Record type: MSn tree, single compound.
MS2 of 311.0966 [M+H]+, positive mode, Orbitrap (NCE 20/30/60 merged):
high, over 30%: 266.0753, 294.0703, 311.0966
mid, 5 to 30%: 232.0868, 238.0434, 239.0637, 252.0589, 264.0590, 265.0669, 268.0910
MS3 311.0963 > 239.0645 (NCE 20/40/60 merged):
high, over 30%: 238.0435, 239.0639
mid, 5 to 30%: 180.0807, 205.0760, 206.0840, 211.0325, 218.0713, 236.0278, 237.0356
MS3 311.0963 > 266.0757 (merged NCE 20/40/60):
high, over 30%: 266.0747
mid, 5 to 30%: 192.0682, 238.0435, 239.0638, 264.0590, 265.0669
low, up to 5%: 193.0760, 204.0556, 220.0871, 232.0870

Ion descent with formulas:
C16H15N4OS+ -(C2H4N2O)-> C14H11N2S+
C16H15N4OS+ -(CH3NO)-> C15H12N3S+
{"formula": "C16H14N4OS", "smiles": "N#Cc1c(SCC(N)=O)nc2c(c1-c1cccnc1)CCC2"}
